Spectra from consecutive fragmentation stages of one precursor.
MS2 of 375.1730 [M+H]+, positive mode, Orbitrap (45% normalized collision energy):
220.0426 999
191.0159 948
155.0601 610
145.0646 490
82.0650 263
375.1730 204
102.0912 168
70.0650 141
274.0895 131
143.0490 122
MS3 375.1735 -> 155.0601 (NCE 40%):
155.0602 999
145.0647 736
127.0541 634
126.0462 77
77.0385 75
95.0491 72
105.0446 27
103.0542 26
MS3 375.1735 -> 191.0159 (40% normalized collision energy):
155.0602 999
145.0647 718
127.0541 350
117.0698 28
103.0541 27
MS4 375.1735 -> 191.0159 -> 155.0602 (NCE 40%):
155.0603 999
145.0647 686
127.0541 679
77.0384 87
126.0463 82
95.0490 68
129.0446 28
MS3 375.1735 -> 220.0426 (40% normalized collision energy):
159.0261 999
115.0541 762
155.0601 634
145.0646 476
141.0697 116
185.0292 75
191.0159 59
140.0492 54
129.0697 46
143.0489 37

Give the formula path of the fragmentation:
C20H27N2O3S+ -(C10H20N2O)-> C10H7O2S+
C20H27N2O3S+ -(C9H17NO)-> C11H10NO2S+
Neutral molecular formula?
C20H26N2O3S
Proposed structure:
COC1CCN(C2CCN(S(=O)(=O)c3cccc4ccccc34)CC2)C1
